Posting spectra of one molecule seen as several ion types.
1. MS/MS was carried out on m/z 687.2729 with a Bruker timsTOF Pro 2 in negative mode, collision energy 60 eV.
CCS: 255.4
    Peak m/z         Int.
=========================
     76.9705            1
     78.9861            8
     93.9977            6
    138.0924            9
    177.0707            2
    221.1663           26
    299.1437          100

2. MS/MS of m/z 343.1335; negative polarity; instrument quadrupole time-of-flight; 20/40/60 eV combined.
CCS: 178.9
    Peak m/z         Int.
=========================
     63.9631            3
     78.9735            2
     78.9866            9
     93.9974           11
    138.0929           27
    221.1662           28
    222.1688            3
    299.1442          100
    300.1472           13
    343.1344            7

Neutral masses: 344.1401 from 687.2729 as [2M-H]-; 344.1408 from 343.1335 as [M-H]-.
What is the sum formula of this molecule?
C15H24N2O5S
What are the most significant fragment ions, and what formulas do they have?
from the [M-H]- precursor, 299.1442 C14H23N2O3S-; 221.1662 C13H21N2O-; 138.0929 C8H12NO-; 93.9974 CH4NO2S-; 78.9866 CH3O2S-
Compound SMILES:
CS(=O)(=O)N1CCC(CNC(=O)C2(C(=O)O)CC3(CCC3)C2)C1
